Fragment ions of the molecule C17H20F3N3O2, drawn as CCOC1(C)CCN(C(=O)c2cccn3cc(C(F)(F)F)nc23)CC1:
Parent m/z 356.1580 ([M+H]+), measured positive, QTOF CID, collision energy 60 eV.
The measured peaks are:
{"mz": [79.055,81.071,96.025,138.015,165.026,185.032,213.028,231.038], "y": [0.05,0.04,0.05,0.02,0.15,0.82,1.00,0.09], "label": ["","C6H9+","","","C8H3F2N2+","C8H4F3N2+","C9H4F3N2O+",""]}
